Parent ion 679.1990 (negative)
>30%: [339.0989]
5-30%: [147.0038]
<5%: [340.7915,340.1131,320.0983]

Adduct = [2M-H]-
Formula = C16H15F3N2O3
Instrument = Bruker timsTOF Pro 2
Collision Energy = 20/40/60 eV combined
Ccs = 243.5
